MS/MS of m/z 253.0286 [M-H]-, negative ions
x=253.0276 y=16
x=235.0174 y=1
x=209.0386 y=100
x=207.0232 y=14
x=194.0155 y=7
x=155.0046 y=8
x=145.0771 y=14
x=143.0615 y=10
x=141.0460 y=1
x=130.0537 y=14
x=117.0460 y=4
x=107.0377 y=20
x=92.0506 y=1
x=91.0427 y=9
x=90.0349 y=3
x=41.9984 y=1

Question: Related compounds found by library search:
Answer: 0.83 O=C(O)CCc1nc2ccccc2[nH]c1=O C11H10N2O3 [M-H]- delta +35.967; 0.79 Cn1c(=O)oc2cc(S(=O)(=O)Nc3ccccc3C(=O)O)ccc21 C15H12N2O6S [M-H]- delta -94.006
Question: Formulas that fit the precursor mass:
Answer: C10H10N2O4S (-1.0 ppm), C10H16ClFS2 (-2.8 ppm), C11H11FN2S2 (+4.4 ppm); 16 CHNOPSFCl formulas within 5 ppm
Question: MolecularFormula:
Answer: C10H10N2O4S
Question: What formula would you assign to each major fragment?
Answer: 209.0386 C9H9N2O2S-; 207.0232 C9H7N2O2S-; 194.0155 C8H6N2O2S-; 155.0046 C6H5NO2S-; 145.0771 C9H9N2-; 143.0615 C9H7N2-; 130.0537 C8H6N2-; 91.0427 C6H5N-
Question: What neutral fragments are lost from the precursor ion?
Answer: CO2 (carbon dioxide) to 209.0386; CH2O2 (formic acid (or H2O + CO)) to 207.0232
Question: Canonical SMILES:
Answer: O=C(O)CCC1=NS(=O)(=O)c2ccccc2N1
Question: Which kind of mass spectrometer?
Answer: Orbitrap ID-X, MSn scans merged into one pseudo-MS2
Question: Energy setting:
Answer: NCE 20/40/45/60 merged
